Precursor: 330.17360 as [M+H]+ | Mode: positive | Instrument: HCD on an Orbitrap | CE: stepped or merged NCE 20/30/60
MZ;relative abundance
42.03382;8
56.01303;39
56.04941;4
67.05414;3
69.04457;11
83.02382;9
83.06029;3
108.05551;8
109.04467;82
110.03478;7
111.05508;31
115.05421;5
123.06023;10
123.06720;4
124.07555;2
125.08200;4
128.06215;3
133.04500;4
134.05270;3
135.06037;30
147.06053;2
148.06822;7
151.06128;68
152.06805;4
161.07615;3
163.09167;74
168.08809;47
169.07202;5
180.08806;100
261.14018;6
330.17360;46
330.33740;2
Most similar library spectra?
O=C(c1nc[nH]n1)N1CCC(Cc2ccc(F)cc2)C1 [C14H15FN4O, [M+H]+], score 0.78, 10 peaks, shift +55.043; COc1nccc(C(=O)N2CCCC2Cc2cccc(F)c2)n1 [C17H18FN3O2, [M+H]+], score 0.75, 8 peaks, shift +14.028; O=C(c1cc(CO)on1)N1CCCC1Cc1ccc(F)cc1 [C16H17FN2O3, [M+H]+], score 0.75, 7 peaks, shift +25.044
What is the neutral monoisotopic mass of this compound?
329.1652
Formula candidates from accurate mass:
C14H29F2NOS2 (+1.4 ppm), C13H28FNO5S (-2.7 ppm), C17H23N5S (-3.3 ppm), C11H28ClN5O2S (+3.3 ppm), C17H20FN5O (+3.4 ppm); 17 CHNOPSFCl formulas within 5 ppm
What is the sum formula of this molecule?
C17H20FN5O
Precursor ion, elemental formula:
C17H21FN5O+
Which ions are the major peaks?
180.08806 C7H10N5O+, 168.08809 C6H10N5O+, 163.09167 C11H12F+, 151.06128 C6H7N4O+, 109.04467 C7H6F+
Which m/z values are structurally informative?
109.04467 = fluorobenzyl
Canonical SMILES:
O=C(NCC1(Cc2ccc(F)cc2)CC1)N1CCn2ncnc2C1
